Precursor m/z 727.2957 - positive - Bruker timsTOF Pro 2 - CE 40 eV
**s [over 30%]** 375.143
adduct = [2M+Na]+
neutral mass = 352.1535
formula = C19H20N4O3
fragments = 375.143 C19H20N4NaO3+
rdbe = 12
